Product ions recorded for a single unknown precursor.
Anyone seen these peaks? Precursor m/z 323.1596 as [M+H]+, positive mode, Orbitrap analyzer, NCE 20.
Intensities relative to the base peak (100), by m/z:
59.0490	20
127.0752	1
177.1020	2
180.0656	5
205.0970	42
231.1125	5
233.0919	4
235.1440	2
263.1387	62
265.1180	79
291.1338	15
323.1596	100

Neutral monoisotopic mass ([M+H]+): 323.1596 - 1.0073 = 322.1523 Da
We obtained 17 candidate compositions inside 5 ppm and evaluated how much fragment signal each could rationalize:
C14H24F2N2O2S -1.0 ppm, 76%
C10H23N6O4P +1.5 ppm, 91%
C16H22N2O5 -1.7 ppm, 100%
C15H28FO2PS -2.6 ppm, 76%
C9H19FN8O4 +3.1 ppm, 92%
C16H22N2O5 accounts for the largest share of fragment intensity and is selected (-1.7 ppm, RDBE 7).
Reading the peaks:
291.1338 C15H19N2O4+, loss of methanol (CH4O)
265.1180 C13H17N2O4+, loss of C3H6O
263.1387 C14H19N2O3+, loss of C2H4O2
233.0919 C12H13N2O3+, loss of C4H10O2
231.1125 C13H15N2O2+, loss of C3H8O3
205.0970 C11H13N2O2+, loss of C5H10O3
180.0656 C9H10NO3+, loss of C7H13NO2
59.0490 C3H7O+, loss of C13H16N2O4
Structure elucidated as COCCOc1cc(C(=O)NC2(C(=O)OC)CCCC2)ccn1; its formula is C16H22N2O5.
